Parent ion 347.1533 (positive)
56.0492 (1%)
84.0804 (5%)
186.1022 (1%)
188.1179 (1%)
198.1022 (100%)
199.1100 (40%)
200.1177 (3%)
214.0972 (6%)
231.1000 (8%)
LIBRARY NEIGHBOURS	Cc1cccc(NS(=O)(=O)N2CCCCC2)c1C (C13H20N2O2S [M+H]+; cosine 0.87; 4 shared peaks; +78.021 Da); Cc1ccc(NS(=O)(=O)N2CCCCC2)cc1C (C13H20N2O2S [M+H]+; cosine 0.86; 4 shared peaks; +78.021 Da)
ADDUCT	[M+H]+
FORMULA	C17H22N4O2S
SMILES	S(=O)(=O)(c1ccc(Nc2nc(C)cc(C)n2)cc1)N1CCCCC1
INSTRUMENT	Orbitrap ID-X
COLLISION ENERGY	NCE 60
